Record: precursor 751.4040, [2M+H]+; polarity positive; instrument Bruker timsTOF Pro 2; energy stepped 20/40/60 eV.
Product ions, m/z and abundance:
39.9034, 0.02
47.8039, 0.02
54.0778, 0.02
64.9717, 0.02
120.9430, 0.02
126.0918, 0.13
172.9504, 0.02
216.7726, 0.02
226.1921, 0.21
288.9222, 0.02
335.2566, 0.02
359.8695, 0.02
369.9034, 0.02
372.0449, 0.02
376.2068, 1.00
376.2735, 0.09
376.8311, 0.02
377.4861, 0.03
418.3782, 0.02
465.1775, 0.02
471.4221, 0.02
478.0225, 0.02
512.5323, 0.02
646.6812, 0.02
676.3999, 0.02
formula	C20H29N3O2S
fragments	226.1921 C12H24N3O+; 126.0918 C7H12NO+
smiles	CN1CCN(C(=O)CC2CCN(C(=O)C3CC3c3ccsc3)CC2)CC1
